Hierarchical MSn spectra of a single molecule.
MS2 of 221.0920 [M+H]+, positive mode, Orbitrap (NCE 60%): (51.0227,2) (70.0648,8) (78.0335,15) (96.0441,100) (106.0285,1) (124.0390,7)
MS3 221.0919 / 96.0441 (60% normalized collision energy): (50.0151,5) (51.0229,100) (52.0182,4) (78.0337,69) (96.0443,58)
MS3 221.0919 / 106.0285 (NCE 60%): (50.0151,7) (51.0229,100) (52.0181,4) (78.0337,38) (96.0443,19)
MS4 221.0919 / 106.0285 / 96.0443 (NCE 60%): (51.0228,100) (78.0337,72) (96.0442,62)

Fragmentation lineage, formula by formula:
C11H13N2O3+, minus C6H7NO2 gives C5H6NO+
C11H13N2O3+, minus C5H9NO2 gives C6H4NO+
1. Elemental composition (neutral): C11H12N2O3
2. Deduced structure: O=C(O)C1CCCN1C(=O)c1ccccn1
